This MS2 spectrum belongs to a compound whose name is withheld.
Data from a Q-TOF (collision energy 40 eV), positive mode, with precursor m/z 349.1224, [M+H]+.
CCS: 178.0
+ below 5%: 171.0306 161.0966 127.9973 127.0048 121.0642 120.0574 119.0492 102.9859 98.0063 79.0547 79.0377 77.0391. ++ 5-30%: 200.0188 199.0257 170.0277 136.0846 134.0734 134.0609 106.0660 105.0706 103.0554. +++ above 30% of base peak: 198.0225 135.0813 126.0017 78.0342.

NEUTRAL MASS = 348.1144
FORMULA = C17H20N2O4S
SMILES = COc1ccc(CCNC(=O)C(C)S(=O)(=O)c2ccccn2)cc1
